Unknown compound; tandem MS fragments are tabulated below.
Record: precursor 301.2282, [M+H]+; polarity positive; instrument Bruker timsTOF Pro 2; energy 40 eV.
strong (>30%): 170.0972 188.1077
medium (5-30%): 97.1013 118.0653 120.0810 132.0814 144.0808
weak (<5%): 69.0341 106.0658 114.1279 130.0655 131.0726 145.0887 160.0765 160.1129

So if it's [M+H]+, the molecule itself is 301.2282 - 1.0073 = 300.2209 Da.
Formula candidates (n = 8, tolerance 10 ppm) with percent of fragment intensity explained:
C19H28N2O +2.5 ppm, 100%
C9H26F2N8O +3.9 ppm, 76%
C14H28F4N2 +6.9 ppm, 52%
Fragments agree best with C19H28N2O, which has 7 rings plus double bonds and a +2.5 ppm error.
Product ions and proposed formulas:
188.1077 C12H14NO+, loss of C7H15N
170.0972 C12H12N+, loss of C7H17NO
144.0808 C10H10N+, loss of C9H19NO
132.0814 C9H10N+, loss of C10H19NO
120.0810 C8H10N+, loss of C11H19NO
Annotation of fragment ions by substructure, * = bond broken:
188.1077 *C(C)c1cccc(N2CCCC2=O)c1
132.0814 *CNC(C)c1cccc(*)c1
120.0810 *NC(C)c1cccc(*)c1
Assigned: 1-(3-{1-[(cyclohexylmethyl)amino]ethyl}phenyl)pyrrolidin-2-one / C19H28N2O / CC(NCC1CCCCC1)c1cccc(N2CCCC2=O)c1
